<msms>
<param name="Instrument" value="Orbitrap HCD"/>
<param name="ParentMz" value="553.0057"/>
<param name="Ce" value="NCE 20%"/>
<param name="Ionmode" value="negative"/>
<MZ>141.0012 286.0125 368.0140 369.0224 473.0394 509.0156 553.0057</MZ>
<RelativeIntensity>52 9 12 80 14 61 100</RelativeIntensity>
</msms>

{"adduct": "[M-H]-", "formula": "C21H13ClF6N2O5S", "precursor_ion": "C21H12ClF6N2O5S-", "neutral_losses": "CO2 (carbon dioxide) to 509.0156", "smiles": "c1(OC(F)(F)F)ccc(CN(c2ncc(C(F)(F)F)cc2Cl)S(=O)(=O)c2ccc(C(=O)O)cc2)cc1"}
